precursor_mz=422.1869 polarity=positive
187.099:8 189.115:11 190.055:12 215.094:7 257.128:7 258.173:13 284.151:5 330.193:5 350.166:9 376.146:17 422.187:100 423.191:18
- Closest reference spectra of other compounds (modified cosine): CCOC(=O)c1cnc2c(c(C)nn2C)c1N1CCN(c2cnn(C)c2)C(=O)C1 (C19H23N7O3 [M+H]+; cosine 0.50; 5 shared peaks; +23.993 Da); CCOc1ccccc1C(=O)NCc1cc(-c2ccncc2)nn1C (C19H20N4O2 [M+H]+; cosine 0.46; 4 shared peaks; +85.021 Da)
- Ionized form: [M+H]+
- What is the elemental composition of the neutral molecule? C19H27N5O4S
- Structural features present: ester; sulfone; tertiary amine; pyridine; piperazine; pyrazole
- Inferred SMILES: CCOC(=O)c1cnc2c(c(C)nn2C)c1N1CCN(C2CCS(=O)(=O)C2)CC1
- Which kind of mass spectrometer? Bruker timsTOF Pro 2
- Energy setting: 20/40/60 eV combined
- Collision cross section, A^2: 200.0
